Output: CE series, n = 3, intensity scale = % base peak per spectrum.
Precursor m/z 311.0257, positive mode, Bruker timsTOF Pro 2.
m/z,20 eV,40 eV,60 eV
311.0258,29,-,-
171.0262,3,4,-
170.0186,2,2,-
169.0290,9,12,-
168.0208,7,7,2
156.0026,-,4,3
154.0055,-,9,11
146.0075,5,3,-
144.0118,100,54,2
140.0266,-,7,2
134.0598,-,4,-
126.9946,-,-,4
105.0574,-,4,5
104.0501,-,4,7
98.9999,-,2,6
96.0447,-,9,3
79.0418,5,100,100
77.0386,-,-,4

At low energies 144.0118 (C5H6NO2S+) dominates the spectrum; 79.0418 (C5H5N+) does so at high energies.
1. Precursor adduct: [M+H]+
2. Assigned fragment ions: 154.0055 C7H5ClNO+, 144.0118 C5H6NO2S+, 79.0418 C5H5N+
3. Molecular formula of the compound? C13H11ClN2O3S
4. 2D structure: O=S(=O)(c1cccnc1)N1CCOc2ccc(Cl)cc21
